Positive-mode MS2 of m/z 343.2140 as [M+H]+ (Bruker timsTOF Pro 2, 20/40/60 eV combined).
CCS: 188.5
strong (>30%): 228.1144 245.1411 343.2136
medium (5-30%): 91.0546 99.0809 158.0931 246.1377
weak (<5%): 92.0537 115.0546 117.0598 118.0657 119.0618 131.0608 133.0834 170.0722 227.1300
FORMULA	C19H26N4O2
SMILES	Cc1nc(C(=O)NC2(C)CCCOC2)nn1-c1ccccc1C(C)C
